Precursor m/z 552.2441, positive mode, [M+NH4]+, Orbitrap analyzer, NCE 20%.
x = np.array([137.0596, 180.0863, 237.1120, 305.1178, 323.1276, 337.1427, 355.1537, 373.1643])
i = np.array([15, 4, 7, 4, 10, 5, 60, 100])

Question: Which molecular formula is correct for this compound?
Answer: C27H34O11
Question: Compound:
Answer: Styraxlignolide f
Question: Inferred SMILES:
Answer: OC1C(CO)OC(Oc2ccc(CC3COC(=O)C3Cc3ccc(OC)c(OC)c3)cc2OC)C(O)C1O
